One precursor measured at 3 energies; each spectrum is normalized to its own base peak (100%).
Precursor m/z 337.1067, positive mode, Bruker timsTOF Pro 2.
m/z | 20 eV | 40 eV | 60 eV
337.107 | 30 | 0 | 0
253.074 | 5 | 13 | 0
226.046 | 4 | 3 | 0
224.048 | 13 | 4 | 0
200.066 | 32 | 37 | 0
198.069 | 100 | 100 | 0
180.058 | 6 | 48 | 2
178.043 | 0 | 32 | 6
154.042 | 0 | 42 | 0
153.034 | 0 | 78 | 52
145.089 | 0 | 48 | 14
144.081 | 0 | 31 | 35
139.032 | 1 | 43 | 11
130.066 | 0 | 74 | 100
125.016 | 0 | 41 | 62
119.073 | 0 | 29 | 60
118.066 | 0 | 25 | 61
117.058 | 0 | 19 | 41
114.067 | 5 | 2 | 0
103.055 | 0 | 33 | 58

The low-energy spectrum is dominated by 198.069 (C10H13ClNO+), the high-energy spectrum by 130.066 (C9H8N+).
Adduct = [M+H]+
Fragments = 253.074 C12H14ClN2O2+; 224.048 C11H11ClNO2+; 198.069 C10H13ClNO+; 180.058 C10H11ClN+; 178.043 C10H9ClN+; 154.042 C8H9ClN+; 145.089 C10H11N+; 144.081 C10H10N+
Formula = C15H17ClN4O3
Smiles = Cc1nonc1CNC(=O)N1CCOC(c2ccc(Cl)cc2)C1
